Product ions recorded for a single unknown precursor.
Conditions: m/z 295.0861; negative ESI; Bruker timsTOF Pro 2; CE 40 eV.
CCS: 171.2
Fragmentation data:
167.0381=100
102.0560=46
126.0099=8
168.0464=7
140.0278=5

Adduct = [M-H]-
Formula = C14H17ClN2O3
Smiles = CC(C)(O)C(=O)NC1CC(=O)N(c2ccccc2Cl)C1
